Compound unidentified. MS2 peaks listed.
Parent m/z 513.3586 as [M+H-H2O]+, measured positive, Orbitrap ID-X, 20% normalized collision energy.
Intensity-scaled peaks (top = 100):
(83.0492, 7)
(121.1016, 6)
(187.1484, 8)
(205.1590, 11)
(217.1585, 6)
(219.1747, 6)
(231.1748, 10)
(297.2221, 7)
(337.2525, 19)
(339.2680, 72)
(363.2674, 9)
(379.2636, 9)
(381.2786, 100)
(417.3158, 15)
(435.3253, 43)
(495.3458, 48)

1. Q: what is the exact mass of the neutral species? 530.3607
2. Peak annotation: 495.3458 C32H47O4+, 435.3253 C30H43O2+, 381.2786 C26H37O2+, 339.2680 C24H35O+, 337.2525 C24H33O+
3. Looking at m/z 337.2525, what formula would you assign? C24H33O+
4. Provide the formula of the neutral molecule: C32H50O6
5. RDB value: 8
6. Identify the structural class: Prenol lipids
7. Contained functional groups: ester; ketone; alcohol; steroid-type tetracycle
8. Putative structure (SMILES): CC(=O)OC(C1CC(C)C2=C3CC(O)C4C5(C)CCC(=O)C(C)(C)C5CCC4(C)C3(C)CC2O1)C(C)(C)O
9. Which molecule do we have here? Alisol F 24-acetate
10. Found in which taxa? Phellodendron amurense
